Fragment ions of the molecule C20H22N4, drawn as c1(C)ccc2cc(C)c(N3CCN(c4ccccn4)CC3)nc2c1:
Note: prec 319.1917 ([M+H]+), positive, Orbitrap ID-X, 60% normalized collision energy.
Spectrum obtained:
91.054 (6), 94.065 (3), 96.044 (12), 121.076 (49), 124.112 (6), 129.070 (11), 147.092 (15), 156.081 (18), 174.091 (10), 199.123 (100), 210.103 (3)
